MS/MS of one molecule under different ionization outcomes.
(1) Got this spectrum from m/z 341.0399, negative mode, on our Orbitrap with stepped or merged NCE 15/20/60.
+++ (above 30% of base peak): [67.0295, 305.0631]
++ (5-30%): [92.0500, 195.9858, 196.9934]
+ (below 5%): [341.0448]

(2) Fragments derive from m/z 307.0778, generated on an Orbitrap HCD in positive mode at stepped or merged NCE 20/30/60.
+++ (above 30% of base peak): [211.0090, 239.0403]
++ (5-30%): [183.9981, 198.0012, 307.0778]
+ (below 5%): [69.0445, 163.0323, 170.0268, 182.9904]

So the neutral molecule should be 306.0705 from 341.0399 as [M+Cl]-, 306.0705 from 307.0778 as [M+H]+.
Question: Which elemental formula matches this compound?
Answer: C14H15ClN4S
Question: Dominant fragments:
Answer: from the [M+Cl]- precursor, 305.0631 C14H14ClN4S-, 92.0500 C6H6N-, 67.0295 C3H3N2-
Question: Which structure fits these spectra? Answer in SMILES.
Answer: Cc1cc(Cl)cc2sc(NCCCn3ccnc3)nc12
